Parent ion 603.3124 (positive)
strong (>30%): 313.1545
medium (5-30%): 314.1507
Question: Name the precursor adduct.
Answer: [2M+Na]+
Question: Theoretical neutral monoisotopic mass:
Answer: 290.1630
Question: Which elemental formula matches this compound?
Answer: C16H22N2O3
Question: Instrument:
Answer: Bruker timsTOF Pro 2
Question: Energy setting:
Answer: 40 eV
